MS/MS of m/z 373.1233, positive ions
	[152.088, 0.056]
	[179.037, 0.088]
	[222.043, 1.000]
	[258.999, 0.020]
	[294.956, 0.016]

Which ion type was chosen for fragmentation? [M+H]+. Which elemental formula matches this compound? C16H19ClF2N4O2. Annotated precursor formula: C16H20ClF2N4O2+. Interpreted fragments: 222.043 C10H9ClN3O+, 179.037 C9H8ClN2+, 152.088 C6H12F2NO+. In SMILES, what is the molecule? Cn1c(CNC(=O)N2CCC(F)(F)C(CO)C2)nc2cccc(Cl)c21. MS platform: Orbitrap ID-X. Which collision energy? 30% (normalized).
